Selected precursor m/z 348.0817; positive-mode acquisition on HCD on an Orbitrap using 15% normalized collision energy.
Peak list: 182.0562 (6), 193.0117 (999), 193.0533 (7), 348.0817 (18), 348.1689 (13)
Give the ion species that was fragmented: [M+H]+
Formula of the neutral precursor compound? C16H14FN3O3S
SMILES: Cc1c(C(=O)N2CCOCC2c2ncon2)sc2cccc(F)c12
Identify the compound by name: 4-(4-fluoro-3-methyl-1-benzothiophene-2-carbonyl)-3-(1,2,4-oxadiazol-3-yl)morpholine
